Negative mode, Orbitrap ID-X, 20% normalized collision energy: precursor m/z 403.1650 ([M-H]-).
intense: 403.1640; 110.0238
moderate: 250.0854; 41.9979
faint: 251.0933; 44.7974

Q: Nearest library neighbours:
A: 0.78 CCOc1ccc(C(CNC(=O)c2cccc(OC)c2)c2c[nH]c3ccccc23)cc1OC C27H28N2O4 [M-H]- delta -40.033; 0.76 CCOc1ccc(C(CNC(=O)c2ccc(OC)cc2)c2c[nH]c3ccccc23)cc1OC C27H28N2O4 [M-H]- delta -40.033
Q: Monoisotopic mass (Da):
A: 404.1736
Q: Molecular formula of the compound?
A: C24H24N2O4
Q: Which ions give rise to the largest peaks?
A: 250.0854 C16H12NO2-, 110.0238 C5H4NO2-, 41.9979 CNO-
Q: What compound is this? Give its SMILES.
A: CCOc1ccc(C(CNC(=O)c2ccco2)c2c[nH]c3ccccc23)cc1OC
